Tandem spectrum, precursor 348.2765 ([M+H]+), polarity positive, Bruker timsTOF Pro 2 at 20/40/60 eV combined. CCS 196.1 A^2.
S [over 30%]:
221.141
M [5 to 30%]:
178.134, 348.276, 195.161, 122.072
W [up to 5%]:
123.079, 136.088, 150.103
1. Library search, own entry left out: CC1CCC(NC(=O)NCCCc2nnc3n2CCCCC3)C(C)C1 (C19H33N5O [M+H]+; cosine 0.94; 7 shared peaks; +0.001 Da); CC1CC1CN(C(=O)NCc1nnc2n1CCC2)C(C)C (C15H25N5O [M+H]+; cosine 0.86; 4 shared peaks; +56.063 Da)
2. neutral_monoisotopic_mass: 347.2685
3. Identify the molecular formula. C19H33N5O
4. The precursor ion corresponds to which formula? C19H34N5O+
5. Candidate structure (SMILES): CC1CCCC(NC(=O)NCCCc2nnc3n2CCCCC3)CC1
6. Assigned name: 1-(4-methylcycloheptyl)-3-(3-{5H,6H,7H,8H,9H-[1,2,4]triazolo[4,3-a]azepin-3-yl}propyl)urea
